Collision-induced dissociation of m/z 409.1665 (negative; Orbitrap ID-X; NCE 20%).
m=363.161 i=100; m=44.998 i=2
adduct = [M+HCOO]-
formula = C16H24N6O2S
precursor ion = C17H25N6O4S-
fragments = 363.161 C16H23N6O2S-
smiles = CC(C)c1nnc(CNc2ccc(S(=O)(=O)N3CCCC3)cn2)n1C
